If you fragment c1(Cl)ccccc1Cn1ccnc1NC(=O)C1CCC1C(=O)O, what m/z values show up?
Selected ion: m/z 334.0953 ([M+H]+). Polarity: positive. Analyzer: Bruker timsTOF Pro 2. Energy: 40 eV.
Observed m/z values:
89.040 23 C7H5+
125.016 999 C7H6Cl+
208.064 77 C10H11ClN3+
234.043 56 C11H9ClN3O+
260.096 55 C14H15ClN3+
CCS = 172.0
